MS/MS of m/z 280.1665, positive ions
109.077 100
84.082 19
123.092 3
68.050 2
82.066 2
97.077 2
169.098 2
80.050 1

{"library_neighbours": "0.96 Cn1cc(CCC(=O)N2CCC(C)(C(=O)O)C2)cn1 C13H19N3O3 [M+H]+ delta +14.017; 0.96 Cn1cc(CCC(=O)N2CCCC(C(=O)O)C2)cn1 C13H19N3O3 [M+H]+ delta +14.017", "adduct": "[M+H]+", "neutral_mass": "279.1583", "formula": "C14H21N3O3", "fragments": "123.092 C7H11N2+; 109.077 C6H9N2+; 84.082 C5H10N+", "diagnostic_ions": "84.082 = tetrahydropyridinium (piperidine type)", "rdbe": "6", "smiles": "Cc1nn(C)cc1CCC(=O)N1CCCCC1C(=O)O", "instrument": "Bruker timsTOF Pro 2", "collision_energy": "60 eV", "ccs": "162.4"}
